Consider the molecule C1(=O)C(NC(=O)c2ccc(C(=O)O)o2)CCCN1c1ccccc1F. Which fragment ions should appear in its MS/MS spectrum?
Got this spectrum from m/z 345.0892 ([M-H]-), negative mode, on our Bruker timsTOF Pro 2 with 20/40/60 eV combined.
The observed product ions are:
large [>30%] | 301.100 [C16H14FN2O3-]
medium [5-30%] | 110.039 [C6H5FN-], 213.068, 233.075 [C12H10FN2O2-], 301.092
small [<5%] | 134.063, 257.107
CCS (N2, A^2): 187.8
